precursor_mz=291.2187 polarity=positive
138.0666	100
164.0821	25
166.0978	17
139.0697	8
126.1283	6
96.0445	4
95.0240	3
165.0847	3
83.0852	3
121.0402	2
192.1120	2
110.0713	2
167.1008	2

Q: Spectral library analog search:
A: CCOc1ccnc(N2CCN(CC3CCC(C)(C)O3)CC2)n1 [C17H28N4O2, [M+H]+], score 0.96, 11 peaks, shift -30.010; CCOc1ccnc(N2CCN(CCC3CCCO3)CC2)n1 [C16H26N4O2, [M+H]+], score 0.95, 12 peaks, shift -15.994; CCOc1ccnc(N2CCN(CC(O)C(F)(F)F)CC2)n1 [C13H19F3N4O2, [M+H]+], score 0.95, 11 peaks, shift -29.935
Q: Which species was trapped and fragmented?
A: [M+H]+
Q: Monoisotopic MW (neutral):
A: 290.2107
Q: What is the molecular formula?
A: C16H26N4O
Q: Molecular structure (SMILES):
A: n1c(OCC)ccnc1N1CCN(CC2CCCC2)CC1
Q: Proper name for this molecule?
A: 2-[4-(cyclopentylmethyl)piperazin-1-yl]-4-ethoxypyrimidine
Q: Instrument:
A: Bruker timsTOF Pro 2
Q: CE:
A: 40 eV
Q: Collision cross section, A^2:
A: 178.5
